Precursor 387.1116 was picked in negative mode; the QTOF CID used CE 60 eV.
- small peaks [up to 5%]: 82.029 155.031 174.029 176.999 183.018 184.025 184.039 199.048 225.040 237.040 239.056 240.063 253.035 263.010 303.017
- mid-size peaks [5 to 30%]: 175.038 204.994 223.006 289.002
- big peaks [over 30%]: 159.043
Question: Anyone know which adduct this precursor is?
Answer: [M-H]-
Question: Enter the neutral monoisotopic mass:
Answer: 388.1181
Question: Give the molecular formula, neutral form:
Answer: C16H19F3N4O2S
Question: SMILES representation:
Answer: O=S(=O)(Nc1ncn(C2CCCCC2)n1)c1ccc(C(F)(F)F)cc1C
